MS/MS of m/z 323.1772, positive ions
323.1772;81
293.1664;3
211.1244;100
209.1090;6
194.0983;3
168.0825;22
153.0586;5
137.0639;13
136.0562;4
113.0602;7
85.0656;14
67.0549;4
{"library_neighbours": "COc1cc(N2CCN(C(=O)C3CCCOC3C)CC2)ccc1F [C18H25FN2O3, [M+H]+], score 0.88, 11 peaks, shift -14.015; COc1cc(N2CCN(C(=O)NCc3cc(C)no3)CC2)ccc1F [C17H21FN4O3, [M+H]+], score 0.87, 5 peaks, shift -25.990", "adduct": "[M+H]+", "candidate_formulas": "C17H23FN2O3 (+2.0 ppm), C14H28Cl2N4 (+2.5 ppm), C16H28ClFO3 (-3.7 ppm); 28 CHNOPSFCl formulas within 10 ppm", "formula": "C17H23FN2O3", "fragments": "211.1244 C11H16FN2O+; 168.0825 C9H11FNO+; 137.0639 C8H8FN+; 113.0602 C6H9O2+; 85.0656 C5H9O+", "smiles": "COc1cc(N2CCN(C(=O)C3CCCOC3)CC2)ccc1F", "name": "1-(4-fluoro-3-methoxyphenyl)-4-(oxane-3-carbonyl)piperazine", "instrument": "Bruker timsTOF Pro 2", "collision_energy": "20/40/60 eV combined", "ccs": "180.3"}
